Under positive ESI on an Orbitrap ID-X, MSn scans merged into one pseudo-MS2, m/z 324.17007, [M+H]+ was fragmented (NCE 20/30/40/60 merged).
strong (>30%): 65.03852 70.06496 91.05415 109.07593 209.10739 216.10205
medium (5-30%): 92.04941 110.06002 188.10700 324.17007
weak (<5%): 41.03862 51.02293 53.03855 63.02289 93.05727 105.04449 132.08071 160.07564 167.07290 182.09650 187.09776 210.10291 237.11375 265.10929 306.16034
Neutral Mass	323.1634
Precursor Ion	C19H22N3O2+
Fragments	216.10205 C13H14NO2+; 109.07593 C6H9N2+; 91.05415 C7H7+; 70.06496 C4H8N+; 65.03852 C5H5+
Diagnostic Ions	91.05415 = benzyl/tropylium; 70.06496 = pyrrolinium (proline/pyrrolidine immonium)
Formula	C19H21N3O2
Rdbe	11
Groups	amide, benzene ring, pyridine, pyrrolidine
Smiles	Cc1cccc(NC(=O)C2CCCN2C(=O)Cc2ccccc2)n1
